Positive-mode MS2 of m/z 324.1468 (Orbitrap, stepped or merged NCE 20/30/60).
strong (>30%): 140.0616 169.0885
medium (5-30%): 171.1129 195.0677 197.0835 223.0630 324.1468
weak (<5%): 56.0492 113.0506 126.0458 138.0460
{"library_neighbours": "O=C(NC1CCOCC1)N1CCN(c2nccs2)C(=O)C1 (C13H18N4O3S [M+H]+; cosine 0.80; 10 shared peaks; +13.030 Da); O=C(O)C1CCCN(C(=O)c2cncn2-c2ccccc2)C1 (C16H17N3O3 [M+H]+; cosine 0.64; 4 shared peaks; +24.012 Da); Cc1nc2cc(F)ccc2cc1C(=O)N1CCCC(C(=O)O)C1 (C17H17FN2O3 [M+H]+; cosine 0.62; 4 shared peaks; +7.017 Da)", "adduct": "[M+H]+", "formula": "C14H18FN5O3", "fragments": "197.0835 C8H10FN4O+, 169.0885 C7H10FN4+, 140.0616 C6H7FN3+", "smiles": "O=C(NC1CCOCC1)N1CCN(c2ncc(F)cn2)C(=O)C1"}
